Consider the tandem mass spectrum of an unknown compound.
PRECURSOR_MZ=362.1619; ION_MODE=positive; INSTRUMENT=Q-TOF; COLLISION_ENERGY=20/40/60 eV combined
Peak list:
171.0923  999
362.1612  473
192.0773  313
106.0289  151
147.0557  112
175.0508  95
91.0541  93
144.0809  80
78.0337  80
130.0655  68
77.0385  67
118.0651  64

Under [M+H]+, neutral M equals 362.1619 - 1.0073 = 361.1546 Da.
The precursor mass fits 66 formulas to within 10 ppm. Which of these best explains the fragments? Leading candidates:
C17H20FN5O3 -1.1 ppm, 100%
C11H21FN9O2P +1.8 ppm, 100%
C20H19N5O2 +2.1 ppm, 100%
C18H24N3O3P -2.5 ppm, 100%
C19H24ClN3O2 -3.0 ppm, 100%
Fragment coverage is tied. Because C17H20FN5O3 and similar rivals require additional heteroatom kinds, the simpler C20H19N5O2 is chosen (+2.1 ppm; RDBE 14).
Consistent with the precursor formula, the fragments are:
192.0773 C9H10N3O2+, loss of C11H10N2
175.0508 C9H7N2O2+, loss of C11H13N3
171.0923 C11H11N2+, loss of C9H9N3O2
147.0557 C8H7N2O+, loss of C12H13N3O
78.0337 C5H4N+, loss of C15H16N4O2
77.0385 C6H5+, loss of C14H15N5O2; phenyl
Fragment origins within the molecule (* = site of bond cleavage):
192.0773 *NC(=O)c1cc(C)nc2onc(C)c12
175.0508 *C(=O)c1cc(C)nc2onc(C)c12
171.0923 *CCc1ccn(-c2ccccc2)n1
147.0557 *c1cc(C)nc2onc(C)c12
Confirmed: Cc1cc(C(=O)NCCc2ccn(-c3ccccc3)n2)c2c(C)noc2n1 (C20H19N5O2).
